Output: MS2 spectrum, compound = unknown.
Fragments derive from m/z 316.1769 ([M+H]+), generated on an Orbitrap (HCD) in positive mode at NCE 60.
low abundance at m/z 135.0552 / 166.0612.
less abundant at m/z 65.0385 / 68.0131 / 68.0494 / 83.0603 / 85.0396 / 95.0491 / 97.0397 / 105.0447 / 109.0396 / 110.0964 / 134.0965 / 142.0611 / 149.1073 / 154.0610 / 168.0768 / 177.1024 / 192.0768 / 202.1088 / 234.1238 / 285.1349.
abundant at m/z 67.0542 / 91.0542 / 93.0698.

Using [M+H]+, the arithmetic 316.1769 - 1.0073 gives 315.1696 Da for M.
Only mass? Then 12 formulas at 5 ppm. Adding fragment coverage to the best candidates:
C16H21N5O2 +0.3 ppm, 100%
C13H22FN5O3 -3.3 ppm, 86%
C14H26N3O3P -4.9 ppm, 86%
best_formula=C16H21N5O2 ppm_error=+0.3 rdbe=9
Interpretation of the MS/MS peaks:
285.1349 C15H17N4O2+, loss of CH5N
234.1238 C12H16N3O2+, loss of C4H6N2
142.0611 C5H8N3O2+, loss of C11H14N2
110.0964 C7H12N+, loss of C9H10N4O2
93.0698 C7H9+, loss of C9H13N5O2
91.0542 C7H7+, loss of C9H15N5O2
67.0542 C5H7+, loss of C11H15N5O2
Interpreted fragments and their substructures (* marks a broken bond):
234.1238 *C1CC2CCC(C1)N2c1cc(=O)n(C)c(=O)[nH]1
142.0611 *N(*)c1cc(=O)n(C)c(=O)[nH]1
110.0964 *C1CC2CCC(C1)N2*
Pretty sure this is Cc1cnn(C2CC3CCC(C2)N3c2cc(=O)n(C)c(=O)[nH]2)c1 - formula checks out as C16H21N5O2.
